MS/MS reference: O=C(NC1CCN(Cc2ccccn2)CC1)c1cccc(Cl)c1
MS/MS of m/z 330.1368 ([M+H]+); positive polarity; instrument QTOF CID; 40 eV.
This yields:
tall [30-100%]: m/z 92.0499 [C6H6N+] / 121.0767 [C7H9N2+] / 138.9950 [C7H4ClO+] / 175.1239 [C11H15N2+] / 208.0531 [C11H11ClNO+]
medium [5-30%]: m/z 80.0500 [C5H6N+] / 82.0656 [C5H8N+] / 83.0735 [C5H9N+] / 93.0576 [C6H7N+] / 111.0000 [C6H4Cl+] / 132.0812 [C9H10N+] / 144.0816 [C10H10N+] / 146.0972 [C10H12N+] / 147.0926 [C9H11N2+] / 158.0970 [C11H12N+] / 173.1079 [C11H13N2+] / 222.0686 [C12H13ClNO+] / 330.1375 [C18H21ClN3O+]
Collision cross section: 181.1
